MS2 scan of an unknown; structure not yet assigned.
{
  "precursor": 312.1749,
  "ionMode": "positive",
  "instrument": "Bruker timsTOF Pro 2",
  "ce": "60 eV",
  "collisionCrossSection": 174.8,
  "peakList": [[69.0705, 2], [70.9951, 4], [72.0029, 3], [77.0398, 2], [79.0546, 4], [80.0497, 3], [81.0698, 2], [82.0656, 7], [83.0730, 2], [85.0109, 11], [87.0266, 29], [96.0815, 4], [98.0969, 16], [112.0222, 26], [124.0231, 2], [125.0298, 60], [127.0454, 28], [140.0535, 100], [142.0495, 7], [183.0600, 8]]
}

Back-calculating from [M+H]+, 312.1749 - 1.0073 yields a neutral mass of 311.1676 Da.
Accurate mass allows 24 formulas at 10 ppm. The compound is C15H25N3O2S (+2.8 ppm, 5 rings plus double bonds).
Breaking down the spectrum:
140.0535 C7H10NS+, loss of C8H16N2O2
127.0454 C6H9NS+, loss of C9H17N2O2
125.0298 C6H7NS+, loss of C9H19N2O2
112.0222 C5H6NS+, loss of C10H20N2O2
98.0969 C6H12N+, loss of C9H14N2O2S
It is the C15H25N3O2S compound drawn as CCc1cnc(CCNC(=O)N2CCC(C)C(OC)C2)s1.
Some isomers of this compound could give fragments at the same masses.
